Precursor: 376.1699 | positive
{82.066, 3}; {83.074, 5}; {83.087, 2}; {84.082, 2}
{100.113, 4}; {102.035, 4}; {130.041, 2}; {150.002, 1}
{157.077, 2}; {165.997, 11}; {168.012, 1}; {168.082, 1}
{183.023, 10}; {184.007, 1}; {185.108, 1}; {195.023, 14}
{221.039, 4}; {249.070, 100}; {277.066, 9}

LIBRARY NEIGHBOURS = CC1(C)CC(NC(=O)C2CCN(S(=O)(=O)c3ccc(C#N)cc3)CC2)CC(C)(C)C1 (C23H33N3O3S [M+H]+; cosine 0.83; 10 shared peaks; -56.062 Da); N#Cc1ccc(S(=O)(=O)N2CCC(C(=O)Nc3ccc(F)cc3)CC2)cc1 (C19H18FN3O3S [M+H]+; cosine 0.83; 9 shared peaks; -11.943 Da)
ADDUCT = [M+H]+
CANDIDATE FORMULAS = C16H26FN3O4S (-0.5 ppm), C19H25N3O3S (+2.6 ppm), C15H29Cl2F2N3O (-7.9 ppm); 80 CHNOPSFCl formulas within 10 ppm
FORMULA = C19H25N3O3S
PRECURSOR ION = C19H26N3O3S+
FRAGMENTS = 277.066 C13H13N2O3S+, 249.070 C12H13N2O2S+, 165.997 C7H4NO2S+, 102.035 C7H4N+, 83.074 C5H9N+
SMILES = N#Cc1ccccc1S(=O)(=O)N1CCCC(C(=O)NC2CCCCC2)C1
INSTRUMENT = Bruker timsTOF Pro 2
COLLISION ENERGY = 40 eV
CCS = 189.2
